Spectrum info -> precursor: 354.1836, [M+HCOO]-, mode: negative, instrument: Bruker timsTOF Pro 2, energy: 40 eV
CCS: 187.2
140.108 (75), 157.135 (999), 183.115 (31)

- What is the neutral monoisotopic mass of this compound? 309.1853
- MolecularFormula: C16H24FN3O2
- Formula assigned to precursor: C17H25FN3O4-
- Fragmentation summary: 157.135 C8H17N2O-, 140.108 C8H14NO-
- Proposed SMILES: CCCNC(=O)C(CCC)NC(=O)NCc1ccc(F)cc1
